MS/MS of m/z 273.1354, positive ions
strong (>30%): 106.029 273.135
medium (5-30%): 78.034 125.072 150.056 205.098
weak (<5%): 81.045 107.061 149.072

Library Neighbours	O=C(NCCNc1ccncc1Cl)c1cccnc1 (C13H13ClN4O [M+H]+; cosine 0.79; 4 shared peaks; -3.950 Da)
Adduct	[M+H]+
Neutral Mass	272.1273
Candidate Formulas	C14H16N4O2 (+2.9 ppm), C13H21ClN2O2 (-3.8 ppm), C9H22FN2O4P (-7.3 ppm); 19 CHNOPSFCl formulas within 10 ppm
Formula	C14H16N4O2
Precursor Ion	C14H17N4O2+
Fragments	205.098 C11H13N2O2+; 150.056 C8H8NO2+; 125.072 C6H9N2O+; 106.029 C6H4NO+; 78.034 C5H4N+
Smiles	O=C(c1cccnc1)N1CCOC(Cn2cccn2)C1
Instrument	Bruker timsTOF Pro 2
Collision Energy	stepped 20/40/60 eV
Ccs	159.0
